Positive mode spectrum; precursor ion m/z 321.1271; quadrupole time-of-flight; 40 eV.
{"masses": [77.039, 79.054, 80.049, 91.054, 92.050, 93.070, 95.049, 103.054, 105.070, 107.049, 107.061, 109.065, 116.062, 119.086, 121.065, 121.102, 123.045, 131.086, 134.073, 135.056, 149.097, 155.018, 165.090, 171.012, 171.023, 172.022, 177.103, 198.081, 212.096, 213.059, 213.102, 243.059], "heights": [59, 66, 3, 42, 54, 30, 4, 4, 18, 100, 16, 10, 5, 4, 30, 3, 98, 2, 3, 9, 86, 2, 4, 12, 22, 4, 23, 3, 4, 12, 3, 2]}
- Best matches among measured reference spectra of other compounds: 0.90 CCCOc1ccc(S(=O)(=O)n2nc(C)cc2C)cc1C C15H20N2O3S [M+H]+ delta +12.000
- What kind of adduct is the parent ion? [M+H]+
- What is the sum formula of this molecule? C16H20N2O3S
- formula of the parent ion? C16H21N2O3S+
- Note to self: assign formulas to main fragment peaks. 149.097 C10H13O+; 107.049 C7H7O+; 92.050 C6H6N+; 79.054 C6H7+; 77.039 C6H5+
- Name: 3-methyl-4-propoxy-N-[(pyridin-2-yl)methyl]benzene-1-sulfonamide
- Predicted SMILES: CCCOc1ccc(S(=O)(=O)NCc2ccccn2)cc1C
